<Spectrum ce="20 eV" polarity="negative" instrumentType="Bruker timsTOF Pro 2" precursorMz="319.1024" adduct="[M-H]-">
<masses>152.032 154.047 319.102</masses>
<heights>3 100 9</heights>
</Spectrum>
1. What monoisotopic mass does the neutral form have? 320.1085
2. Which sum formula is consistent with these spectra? C15H14F2N4O2
3. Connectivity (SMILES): Cc1cc(NC(=O)C(=O)N2CCc3c(F)cc(F)cc32)nn1C
